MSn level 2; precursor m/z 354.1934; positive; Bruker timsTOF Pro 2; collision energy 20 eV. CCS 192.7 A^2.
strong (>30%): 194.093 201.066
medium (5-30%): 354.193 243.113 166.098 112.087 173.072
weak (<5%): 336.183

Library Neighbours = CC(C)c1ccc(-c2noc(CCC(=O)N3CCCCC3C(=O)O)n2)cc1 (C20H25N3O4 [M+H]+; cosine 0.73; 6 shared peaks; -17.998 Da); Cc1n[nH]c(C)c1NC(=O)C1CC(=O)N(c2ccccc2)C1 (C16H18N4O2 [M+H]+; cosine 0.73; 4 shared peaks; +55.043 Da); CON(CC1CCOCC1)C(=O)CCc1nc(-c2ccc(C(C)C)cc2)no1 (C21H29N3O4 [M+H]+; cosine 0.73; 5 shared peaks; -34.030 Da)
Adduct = [M+H]+
Neutral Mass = 353.1852
Formula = C19H23N5O2
Smiles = CCc1cc(NC(=O)CCc2nc(-c3ccc(C(C)C)cc3)no2)[nH]n1
Name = N-(3-ethyl-1H-pyrazol-5-yl)-3-{3-[4-(propan-2-yl)phenyl]-1,2,4-oxadiazol-5-yl}propanamide
